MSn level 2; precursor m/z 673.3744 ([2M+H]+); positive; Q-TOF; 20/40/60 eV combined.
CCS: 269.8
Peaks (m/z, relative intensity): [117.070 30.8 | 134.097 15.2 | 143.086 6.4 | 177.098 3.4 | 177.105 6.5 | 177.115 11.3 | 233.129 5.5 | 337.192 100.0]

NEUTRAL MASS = 336.1838
FORMULA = C21H24N2O2
FRAGMENTS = 337.192 C21H25N2O2+, 233.129 C13H17N2O2+, 177.105 C10H13N2O+, 143.086 C11H11+, 134.097 C9H12N+, 117.070 C9H9+
RDBE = 11
GROUPS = urea; benzene ring
SMILES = O=C(NC1CCOC(c2ccccc2)C1)NC1CC1c1ccccc1
